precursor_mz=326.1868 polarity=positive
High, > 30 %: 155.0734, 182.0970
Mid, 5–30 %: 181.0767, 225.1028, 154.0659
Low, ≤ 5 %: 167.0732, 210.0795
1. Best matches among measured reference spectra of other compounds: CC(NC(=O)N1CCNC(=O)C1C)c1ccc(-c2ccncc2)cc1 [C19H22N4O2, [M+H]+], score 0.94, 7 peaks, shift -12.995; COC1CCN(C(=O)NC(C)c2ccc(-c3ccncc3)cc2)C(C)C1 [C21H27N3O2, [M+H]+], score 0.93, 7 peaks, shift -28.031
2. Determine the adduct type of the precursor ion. [M+H]+
3. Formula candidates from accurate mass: C19H23N3O2 (+1.5 ppm), C9H21F2N9O2 (+2.8 ppm), C14H23F4N3O (+5.5 ppm), C13H28ClN3O4 (+8.3 ppm); 27 CHNOPSFCl formulas within 10 ppm
4. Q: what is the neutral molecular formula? C19H23N3O2
5. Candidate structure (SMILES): CC(NC(=O)N(CCO)C1CC1)c1ccc(-c2ccncc2)cc1
6. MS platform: Bruker timsTOF Pro 2
7. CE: 60 eV
8. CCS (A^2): 187.7
